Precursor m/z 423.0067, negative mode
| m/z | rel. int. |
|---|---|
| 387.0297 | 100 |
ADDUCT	[M+Cl]-
FORMULA	C15H12ClF3N4OS
FRAGMENTS	387.0297 C15H11ClF3N4OS-
SMILES	O=C(Nc1cnc(-c2ccc(Cl)s2)nc1)N1CC2CC2(C(F)(F)F)C1
INSTRUMENT	Orbitrap ID-X
COLLISION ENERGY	NCE 20
